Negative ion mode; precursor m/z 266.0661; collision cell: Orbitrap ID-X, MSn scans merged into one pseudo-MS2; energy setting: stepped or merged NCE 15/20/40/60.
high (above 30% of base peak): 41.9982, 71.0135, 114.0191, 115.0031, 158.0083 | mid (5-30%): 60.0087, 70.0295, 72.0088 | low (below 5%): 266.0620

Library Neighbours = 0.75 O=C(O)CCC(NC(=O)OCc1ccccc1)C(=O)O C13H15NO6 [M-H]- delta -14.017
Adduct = [M-H]-
Formula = C12H13NO6
Diagnostic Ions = 41.9982 = cyanate
Class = Carboxylic acids and derivatives / Amino acids, peptides, and analogues
Smiles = O=C(O)CC(NC(=O)OCc1ccccc1)C(=O)O
